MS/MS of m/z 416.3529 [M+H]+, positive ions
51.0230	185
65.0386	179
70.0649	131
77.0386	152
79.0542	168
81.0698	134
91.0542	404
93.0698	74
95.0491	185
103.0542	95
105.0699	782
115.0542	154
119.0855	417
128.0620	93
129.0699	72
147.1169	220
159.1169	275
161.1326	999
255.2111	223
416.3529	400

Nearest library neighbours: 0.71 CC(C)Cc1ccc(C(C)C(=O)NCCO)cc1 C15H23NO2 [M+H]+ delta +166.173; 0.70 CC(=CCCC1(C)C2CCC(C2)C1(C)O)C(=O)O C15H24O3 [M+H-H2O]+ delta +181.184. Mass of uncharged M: 415.3450. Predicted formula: C27H45NO2. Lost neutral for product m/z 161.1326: C15H29NO2. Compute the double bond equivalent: 6. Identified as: Tomatidine. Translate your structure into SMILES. CC1CCC2(NC1)OC1CC3C4CCC5CC(O)CCC5(C)C4CCC3(C)C1C2C. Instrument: Orbitrap ID-X, MSn scans merged into one pseudo-MS2. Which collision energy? stepped or merged NCE 20/40/60.
